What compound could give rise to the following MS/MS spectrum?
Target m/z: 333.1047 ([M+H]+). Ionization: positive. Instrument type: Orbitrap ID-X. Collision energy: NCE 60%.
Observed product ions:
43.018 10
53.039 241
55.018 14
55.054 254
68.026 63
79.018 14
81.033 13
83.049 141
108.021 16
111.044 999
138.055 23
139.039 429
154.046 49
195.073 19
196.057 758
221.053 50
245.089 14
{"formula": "C17H14F2N2O3", "groups": "amide, methoxy, benzene ring, pyridine, furan, aryl fluoride", "smiles": "COCc1ccc(C(=O)Nc2cc(C)nc3c(F)cc(F)cc23)o1"}
